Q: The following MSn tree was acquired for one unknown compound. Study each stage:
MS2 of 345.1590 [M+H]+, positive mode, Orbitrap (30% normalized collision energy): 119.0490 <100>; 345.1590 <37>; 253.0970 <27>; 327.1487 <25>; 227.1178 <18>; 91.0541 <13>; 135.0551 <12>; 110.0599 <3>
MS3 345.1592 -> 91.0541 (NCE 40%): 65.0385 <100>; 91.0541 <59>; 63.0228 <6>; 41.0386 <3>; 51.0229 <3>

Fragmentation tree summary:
C22H21N2O2+ -(C15H14N2O2)-> C7H7+
FORMULA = C22H20N2O2
NAME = 2-methyl-N-{3-[(phenylacetyl)amino]phenyl}benzamide
SMILES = Cc1ccccc1C(=O)Nc1cccc(NC(=O)Cc2ccccc2)c1
